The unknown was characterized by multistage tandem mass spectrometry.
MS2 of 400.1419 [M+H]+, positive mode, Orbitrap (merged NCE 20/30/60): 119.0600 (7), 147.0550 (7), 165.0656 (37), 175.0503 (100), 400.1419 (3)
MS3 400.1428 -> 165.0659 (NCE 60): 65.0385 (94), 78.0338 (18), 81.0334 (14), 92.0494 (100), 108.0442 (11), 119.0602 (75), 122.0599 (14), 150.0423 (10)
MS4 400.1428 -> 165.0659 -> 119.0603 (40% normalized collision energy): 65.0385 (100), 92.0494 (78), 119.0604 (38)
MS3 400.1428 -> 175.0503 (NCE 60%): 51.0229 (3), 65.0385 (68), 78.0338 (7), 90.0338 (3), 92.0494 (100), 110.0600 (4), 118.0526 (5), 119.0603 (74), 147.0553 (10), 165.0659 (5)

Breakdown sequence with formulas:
C21H23ClN3O3+ -(C12H16ClNO)-> C9H7N2O2+
Elemental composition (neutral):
C21H22ClN3O3
Canonical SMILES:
Cn1c(=O)[nH]c2ccc(C(=O)NCC3(c4ccccc4Cl)CCOCC3)cc21
